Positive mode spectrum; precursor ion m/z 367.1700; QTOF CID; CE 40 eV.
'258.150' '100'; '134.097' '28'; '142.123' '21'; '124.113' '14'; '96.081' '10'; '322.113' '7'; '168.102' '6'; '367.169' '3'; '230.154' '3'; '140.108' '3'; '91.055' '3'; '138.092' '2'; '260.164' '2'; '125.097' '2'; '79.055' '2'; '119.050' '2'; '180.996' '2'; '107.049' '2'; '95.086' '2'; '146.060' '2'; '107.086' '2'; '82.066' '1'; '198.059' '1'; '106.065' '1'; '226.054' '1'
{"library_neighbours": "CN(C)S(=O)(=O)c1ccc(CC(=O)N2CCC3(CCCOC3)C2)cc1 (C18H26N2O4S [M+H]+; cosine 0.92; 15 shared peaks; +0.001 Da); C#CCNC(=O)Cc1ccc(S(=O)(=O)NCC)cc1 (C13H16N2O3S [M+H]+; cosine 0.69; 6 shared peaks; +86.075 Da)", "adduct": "[M+H]+", "formula": "C18H26N2O4S", "fragments": "258.150 C16H20NO2+; 142.123 C8H16NO+; 134.097 C9H12N+", "diagnostic_ions": "91.055 = benzyl/tropylium", "smiles": "CCNS(=O)(=O)c1ccc(CC(=O)N2CCC3(CCCOC3)C2)cc1"}
